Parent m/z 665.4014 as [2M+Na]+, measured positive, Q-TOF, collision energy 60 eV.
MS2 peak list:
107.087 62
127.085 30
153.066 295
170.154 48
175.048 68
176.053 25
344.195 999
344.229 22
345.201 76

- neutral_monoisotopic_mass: 321.2052
- Exercise: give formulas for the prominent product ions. 344.195 C17H27N3NaO3+; 175.048 C7H8N2NaO2+; 170.154 C10H20NO+; 153.066 C7H9N2O2+; 107.087 C8H11+
- Any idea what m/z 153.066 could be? C7H9N2O2+
- Which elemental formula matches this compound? C17H27N3O3
- IHD? 6
- What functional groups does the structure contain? urea
- Proposed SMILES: Cc1cc(CCNC(=O)N2CC3(CCOCC3)C2C(C)C)on1
